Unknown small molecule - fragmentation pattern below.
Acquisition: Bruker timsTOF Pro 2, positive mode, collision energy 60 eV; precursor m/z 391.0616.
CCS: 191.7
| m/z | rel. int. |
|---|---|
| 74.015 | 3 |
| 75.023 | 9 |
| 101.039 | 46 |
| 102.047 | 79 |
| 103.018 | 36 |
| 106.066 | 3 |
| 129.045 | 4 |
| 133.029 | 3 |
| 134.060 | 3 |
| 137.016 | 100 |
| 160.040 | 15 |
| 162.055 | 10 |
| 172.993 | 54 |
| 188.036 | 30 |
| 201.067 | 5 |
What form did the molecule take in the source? [M+H]+
Which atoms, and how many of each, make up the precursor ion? C19H17Cl2N2O3+
Identify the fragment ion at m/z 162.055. C9H8NO2+
Neutral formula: C19H16Cl2N2O3
Unsaturation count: 12
Proposed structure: CC(c1ccc(Cl)cc1Cl)N(C)C(=O)c1ccc2c(c1)C(=O)N(C)C2=O
